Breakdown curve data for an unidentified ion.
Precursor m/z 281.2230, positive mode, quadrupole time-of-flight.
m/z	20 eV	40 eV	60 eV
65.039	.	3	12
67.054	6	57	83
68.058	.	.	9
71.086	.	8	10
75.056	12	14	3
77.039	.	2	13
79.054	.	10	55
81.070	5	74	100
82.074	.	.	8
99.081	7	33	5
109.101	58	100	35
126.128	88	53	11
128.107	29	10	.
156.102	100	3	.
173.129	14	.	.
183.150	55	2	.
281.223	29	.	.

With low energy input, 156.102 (C8H14NO2+) is the prominent product ion; with high energy input, 81.070 (C6H9+) is.
1. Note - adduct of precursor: [M+H-H2O]+
2. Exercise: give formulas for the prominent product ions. 183.150 C10H19N2O+; 173.129 C8H17N2O2+; 156.102 C8H14NO2+; 128.107 C7H14NO+; 126.128 C8H16N+; 109.101 C8H13+; 99.081 C6H11O+; 81.070 C6H9+
3. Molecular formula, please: C16H30N2O3
4. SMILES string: CC(C)CCC(=O)NCC(=O)NCC1(O)CCCCCC1
